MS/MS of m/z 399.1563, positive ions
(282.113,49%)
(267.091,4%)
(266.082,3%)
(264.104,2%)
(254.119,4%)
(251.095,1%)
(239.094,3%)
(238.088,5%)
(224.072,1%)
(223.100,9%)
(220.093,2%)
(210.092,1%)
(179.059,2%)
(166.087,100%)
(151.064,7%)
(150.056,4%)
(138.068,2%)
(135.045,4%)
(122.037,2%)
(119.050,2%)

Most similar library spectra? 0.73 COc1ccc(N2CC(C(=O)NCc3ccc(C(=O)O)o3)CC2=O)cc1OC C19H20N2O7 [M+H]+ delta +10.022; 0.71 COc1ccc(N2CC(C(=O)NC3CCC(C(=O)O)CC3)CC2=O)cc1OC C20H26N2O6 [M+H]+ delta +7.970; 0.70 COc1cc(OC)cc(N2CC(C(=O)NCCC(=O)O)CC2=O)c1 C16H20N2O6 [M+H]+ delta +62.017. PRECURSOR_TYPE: [M+H]+. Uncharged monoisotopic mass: 398.1478. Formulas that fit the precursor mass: C19H27O7P (-1.0 ppm), C21H22N2O6 (+3.1 ppm), C10H26F3N6O3PS (+3.4 ppm), C14H27FN4O4S2 (+8.2 ppm); 144 CHNOPSFCl formulas within 10 ppm. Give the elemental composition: C21H22N2O6. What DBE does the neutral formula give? 12. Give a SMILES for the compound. COc1ccc(N2CC(C(=O)NCc3cccc(C(=O)O)c3)CC2=O)cc1OC. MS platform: Bruker timsTOF Pro 2. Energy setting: 40 eV. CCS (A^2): 193.1.
